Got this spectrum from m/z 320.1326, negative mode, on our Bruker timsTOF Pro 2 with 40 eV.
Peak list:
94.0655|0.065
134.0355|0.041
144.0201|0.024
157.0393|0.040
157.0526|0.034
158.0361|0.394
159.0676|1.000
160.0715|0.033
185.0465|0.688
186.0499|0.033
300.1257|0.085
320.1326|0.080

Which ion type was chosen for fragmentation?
[M-H]-
Formulas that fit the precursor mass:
C17H23NO3S (0.0 ppm), C15H17F2N5O (-0.7 ppm), C7H19ClF3N9 (-1.6 ppm); 32 CHNOPSFCl formulas within 10 ppm
Elemental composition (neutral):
C15H17F2N5O
Give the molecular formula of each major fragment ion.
300.1257 C15H15FN5O-; 185.0465 C9H5N4O-; 159.0676 C8H7N4-; 134.0355 C6H4N3O-; 94.0655 C6H8N-
Structure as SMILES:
c1ccn(-c2ccc(NC(=O)N3CCC(F)(F)C(C)C3)cn2)n1
